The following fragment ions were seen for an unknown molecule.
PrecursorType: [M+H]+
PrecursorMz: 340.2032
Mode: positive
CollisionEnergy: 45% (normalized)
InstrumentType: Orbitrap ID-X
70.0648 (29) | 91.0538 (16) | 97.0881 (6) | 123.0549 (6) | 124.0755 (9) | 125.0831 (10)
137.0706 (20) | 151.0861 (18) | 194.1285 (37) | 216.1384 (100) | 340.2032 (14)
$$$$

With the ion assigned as [M+H]+, the free molecule has mass 340.2032 - 1.0073 = 339.1959.
Formula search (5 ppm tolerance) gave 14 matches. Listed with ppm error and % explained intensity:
C17H26FN3O3 +0.3 ppm, 100%
C14H31Cl2N5 +0.8 ppm, 84%
C18H30NO3P -1.2 ppm, 67%
C20H25N3O2 +3.7 ppm, 100%
C12H30ClN7S -3.7 ppm, 84%
Result: C20H25N3O2 (+3.7 ppm, RDBE 10). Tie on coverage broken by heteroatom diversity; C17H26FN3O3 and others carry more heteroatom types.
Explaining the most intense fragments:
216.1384 C14H18NO+, loss of C6H8N2O
194.1285 C10H16N3O+, loss of C10H10O
151.0861 C8H11N2O+, loss of C12H15NO
137.0706 C7H9N2O+, loss of C13H17NO
125.0831 C7H11NO+, loss of C13H15N2O
124.0755 C7H10NO+, loss of C13H16N2O
123.0549 C6H7N2O+, loss of C14H19NO
91.0538 C7H7+, loss of C13H19N3O2; benzyl/tropylium
70.0648 C4H8N+, loss of C16H18N2O2
Cleavage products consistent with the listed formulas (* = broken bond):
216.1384 *CCN(CC*)C(=O)C(C)Cc1ccccc1
194.1285 *N1CCN(c2ccncc2OC)CC1
123.0549 *N(*)c1ccncc1OC
91.0538 *Cc1ccccc1
Candidate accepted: COc1cnccc1N1CCN(C(=O)C(C)Cc2ccccc2)CC1, C20H25N3O2.
